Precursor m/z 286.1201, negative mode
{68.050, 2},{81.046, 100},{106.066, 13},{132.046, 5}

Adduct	[M-H]-
Formula	C15H17N3O3
Fragments	132.046 C8H6NO-, 106.066 C7H8N-, 81.046 C4H5N2-
Groups	carboxylic acid, amide, benzene ring, pyrazole
Smiles	CCn1nc(C)cc1C(=O)Nc1ccc(C(=O)O)c(C)c1
Instrument	Bruker timsTOF Pro 2
Collision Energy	60 eV
Ccs	172.4
